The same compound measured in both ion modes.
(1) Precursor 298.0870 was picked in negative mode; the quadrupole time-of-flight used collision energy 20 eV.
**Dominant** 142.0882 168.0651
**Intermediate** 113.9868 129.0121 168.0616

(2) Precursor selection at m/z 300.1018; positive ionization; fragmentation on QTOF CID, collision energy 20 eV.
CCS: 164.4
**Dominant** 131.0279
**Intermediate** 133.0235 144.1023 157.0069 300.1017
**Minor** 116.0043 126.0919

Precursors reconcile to 299.0943 from 298.0870 as [M-H]-; 299.0945 from 300.1018 as [M+H]+.
- Elemental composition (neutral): C12H17N3O4S
- Product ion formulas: from the [M+H]+ precursor, 157.0069 C5H5N2O2S+; 144.1023 C7H14NO2+; 131.0279 C4H7N2OS+; 126.0919 C7H12NO+; 116.0043 C3H4N2OS+
- Putative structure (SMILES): c1nc(NC(=O)NC2CCC(C(=O)O)CC2)sc1OC
- What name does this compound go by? 4-{[(5-methoxy-1,3-thiazol-2-yl)carbamoyl]amino}cyclohexane-1-carboxylic acid
